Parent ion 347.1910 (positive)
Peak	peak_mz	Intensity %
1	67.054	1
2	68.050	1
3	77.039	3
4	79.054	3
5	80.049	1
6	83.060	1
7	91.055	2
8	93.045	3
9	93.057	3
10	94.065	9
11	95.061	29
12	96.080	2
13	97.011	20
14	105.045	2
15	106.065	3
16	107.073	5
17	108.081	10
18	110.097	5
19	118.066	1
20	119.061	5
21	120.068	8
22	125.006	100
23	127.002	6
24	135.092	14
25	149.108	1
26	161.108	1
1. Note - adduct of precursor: [M+H]+
2. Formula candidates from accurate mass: C15H24F6N2 (-1.9 ppm), C18H26N4OS (+2.9 ppm), C17H25F3N2O2 (-8.9 ppm); 38 CHNOPSFCl formulas within 10 ppm
3. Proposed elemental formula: C18H26N4OS
4. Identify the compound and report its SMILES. Cc1cscc1C(=O)N(C)CC1CCCN(C)C1c1cnn(C)c1
5. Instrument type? Bruker timsTOF Pro 2
6. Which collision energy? 60 eV
7. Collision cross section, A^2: 183.9
